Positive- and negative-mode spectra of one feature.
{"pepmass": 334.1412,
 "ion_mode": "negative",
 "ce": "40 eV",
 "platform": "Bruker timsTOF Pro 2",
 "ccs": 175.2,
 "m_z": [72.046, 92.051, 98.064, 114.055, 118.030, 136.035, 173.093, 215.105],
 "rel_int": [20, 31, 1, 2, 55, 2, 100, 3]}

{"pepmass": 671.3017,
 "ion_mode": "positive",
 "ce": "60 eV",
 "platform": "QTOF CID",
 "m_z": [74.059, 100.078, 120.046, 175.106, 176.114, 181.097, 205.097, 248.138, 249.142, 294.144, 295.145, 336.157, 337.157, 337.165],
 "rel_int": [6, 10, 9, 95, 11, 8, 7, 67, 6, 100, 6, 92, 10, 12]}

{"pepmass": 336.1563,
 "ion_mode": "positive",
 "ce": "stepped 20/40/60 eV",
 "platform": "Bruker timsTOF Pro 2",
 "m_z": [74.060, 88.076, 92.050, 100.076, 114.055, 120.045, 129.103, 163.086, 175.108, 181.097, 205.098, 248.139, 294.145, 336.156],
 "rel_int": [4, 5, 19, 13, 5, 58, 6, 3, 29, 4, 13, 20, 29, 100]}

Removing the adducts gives 335.1485 from 334.1412 as [M-H]-, 335.1472 from 671.3017 as [2M+H]+, 335.1490 from 336.1563 as [M+H]+.
What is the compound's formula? C16H21N3O5. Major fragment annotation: from the [M-H]- precursor, 173.093 C7H13N2O3-, 118.030 C7H4NO-, 92.051 C6H6N-, 72.046 C3H6NO-. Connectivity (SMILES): n1cccc(CC(=O)N2CCOC(CN(CC(=O)O)C(C)=O)C2)c1.
